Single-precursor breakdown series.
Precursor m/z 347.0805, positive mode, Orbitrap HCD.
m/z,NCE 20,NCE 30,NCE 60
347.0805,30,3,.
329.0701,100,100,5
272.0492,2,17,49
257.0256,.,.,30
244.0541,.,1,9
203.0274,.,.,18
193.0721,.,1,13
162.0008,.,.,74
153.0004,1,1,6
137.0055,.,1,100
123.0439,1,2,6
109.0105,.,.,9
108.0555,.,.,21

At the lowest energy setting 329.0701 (C15H13N4O3S+) is the base peak; at the highest, 137.0055 (C7H5OS+) is.
Question: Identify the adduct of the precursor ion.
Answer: [M+H]+
Question: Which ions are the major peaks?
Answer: 329.0701 C15H13N4O3S+, 272.0492 C13H10N3O2S+, 193.0721 C8H9N4O2+, 137.0055 C7H5OS+
Question: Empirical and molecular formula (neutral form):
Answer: C15H14N4O4S
Question: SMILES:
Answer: Cn1c(=O)c2nc(Sc3ccccc3C(=O)O)n(C)c2n(C)c1=O
